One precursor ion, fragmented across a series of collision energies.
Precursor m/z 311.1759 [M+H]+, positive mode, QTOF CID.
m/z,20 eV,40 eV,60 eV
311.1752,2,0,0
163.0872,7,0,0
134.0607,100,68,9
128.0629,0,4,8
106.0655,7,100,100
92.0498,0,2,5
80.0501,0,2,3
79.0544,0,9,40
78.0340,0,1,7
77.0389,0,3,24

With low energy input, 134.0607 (C8H8NO+) is the prominent product ion; with high energy input, 106.0655 (C7H8N+) is.
Which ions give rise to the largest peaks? 134.0607 C8H8NO+; 106.0655 C7H8N+; 79.0544 C6H7+; 77.0389 C6H5+. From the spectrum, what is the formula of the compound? C19H22N2O2. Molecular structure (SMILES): O=C(NCC1CCOC1c1ccccc1)c1cccn1C1CC1. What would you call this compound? 1-cyclopropyl-N-{[(2R,3S)-2-phenyloxolan-3-yl]methyl}-1H-pyrrole-2-carboxamide.
